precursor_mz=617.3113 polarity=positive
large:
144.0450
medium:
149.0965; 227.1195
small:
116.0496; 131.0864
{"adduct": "[2M+H]+", "formula": "C19H20N2O2", "fragments": "227.1195 C14H15N2O+; 149.0965 C10H13O+; 144.0450 C9H6NO+", "smiles": "Cc1ccc(C2CCCCN2C(=O)c2ccc(C#N)cc2C)o1", "name": "3-methyl-4-[2-(5-methylfuran-2-yl)piperidine-1-carbonyl]benzonitrile", "instrument": "Bruker timsTOF Pro 2", "collision_energy": "60 eV", "ccs": "248.4"}
